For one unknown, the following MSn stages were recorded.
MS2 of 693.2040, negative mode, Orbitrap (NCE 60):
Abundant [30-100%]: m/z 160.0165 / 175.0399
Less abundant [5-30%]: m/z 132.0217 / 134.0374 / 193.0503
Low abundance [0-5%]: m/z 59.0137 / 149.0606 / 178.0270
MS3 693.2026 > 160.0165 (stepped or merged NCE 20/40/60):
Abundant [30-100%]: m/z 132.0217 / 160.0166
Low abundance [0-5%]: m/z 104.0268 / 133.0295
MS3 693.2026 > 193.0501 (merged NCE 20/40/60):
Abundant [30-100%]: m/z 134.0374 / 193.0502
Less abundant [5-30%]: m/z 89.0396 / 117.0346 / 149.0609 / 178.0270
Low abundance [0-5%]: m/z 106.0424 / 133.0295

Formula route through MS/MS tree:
C32H37O17- -(C23H33O14)-> C9H4O3-
C32H37O17- -(C22H28O13)-> C10H9O4-
ADDUCT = [M-H]-
FORMULA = C32H38O17
CLASS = Cinnamic acids and derivatives / Hydroxycinnamic acids and derivatives
NAME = helonioside A
SMILES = COc1cc(C=CC(=O)OCC2OC(CO)(OC3OC(CO)C(O)C(O)C3O)C(OC(=O)C=Cc3ccc(O)c(OC)c3)C2O)ccc1O
